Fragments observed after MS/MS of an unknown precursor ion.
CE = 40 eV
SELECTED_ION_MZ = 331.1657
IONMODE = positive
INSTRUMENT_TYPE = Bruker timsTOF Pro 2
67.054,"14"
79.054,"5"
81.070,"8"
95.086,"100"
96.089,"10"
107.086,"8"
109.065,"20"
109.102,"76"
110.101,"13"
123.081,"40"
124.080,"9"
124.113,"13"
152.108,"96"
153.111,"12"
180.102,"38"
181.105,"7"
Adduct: [M+H]+
Precursor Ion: C18H23N2O4+
Formula: C18H22N2O4
Smiles: COc1cccc(NC(=O)CN2C(=O)CC3(CCCCC3)C2=O)c1
Name: 2-{1,3-dioxo-2-azaspiro[4.5]decan-2-yl}-N-(3-methoxyphenyl)acetamide
